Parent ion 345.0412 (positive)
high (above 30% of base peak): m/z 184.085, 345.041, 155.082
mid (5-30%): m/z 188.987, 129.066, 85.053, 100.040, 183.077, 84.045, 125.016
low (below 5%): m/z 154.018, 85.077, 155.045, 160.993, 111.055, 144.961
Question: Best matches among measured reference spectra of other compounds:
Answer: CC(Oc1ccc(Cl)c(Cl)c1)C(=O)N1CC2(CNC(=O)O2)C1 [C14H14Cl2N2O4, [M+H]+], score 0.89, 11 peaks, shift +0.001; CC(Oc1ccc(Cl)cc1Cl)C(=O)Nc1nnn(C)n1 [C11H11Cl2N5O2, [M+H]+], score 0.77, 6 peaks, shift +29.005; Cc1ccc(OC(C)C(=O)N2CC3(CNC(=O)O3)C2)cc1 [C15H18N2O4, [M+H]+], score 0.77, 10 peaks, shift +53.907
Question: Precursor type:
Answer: [M+H]+
Question: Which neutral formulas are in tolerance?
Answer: C14H14Cl2N2O4 (+2.5 ppm), C13H13F5OS2 (+3.3 ppm), C9H13FN2O9S (+3.9 ppm); 134 CHNOPSFCl formulas within 10 ppm
Question: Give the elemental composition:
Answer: C14H14Cl2N2O4
Question: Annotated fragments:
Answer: 188.987 C8H7Cl2O+, 184.085 C8H12N2O3+, 155.082 C7H11N2O2+, 129.066 C5H9N2O2+, 85.053 C4H7NO+
Question: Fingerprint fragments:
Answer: 125.016 = chlorobenzyl
Question: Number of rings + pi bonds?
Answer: 8
Question: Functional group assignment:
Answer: amide, carbamate, benzene ring, aryl chloride
Question: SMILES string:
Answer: CC(Oc1ccc(Cl)cc1Cl)C(=O)N1CC2(CNC(=O)O2)C1
Question: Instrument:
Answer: Bruker timsTOF Pro 2
Question: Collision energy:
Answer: stepped 20/40/60 eV
